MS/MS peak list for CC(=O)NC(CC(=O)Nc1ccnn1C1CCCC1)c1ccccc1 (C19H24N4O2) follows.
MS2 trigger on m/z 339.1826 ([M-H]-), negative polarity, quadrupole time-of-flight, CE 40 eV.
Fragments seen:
82.041 (73) "C3H4N3-"
129.019 (2)
150.104 (100) "C8H12N3-"
212.083 (14) "C12H10N3O-"
297.168 (10)
309.042 (2)
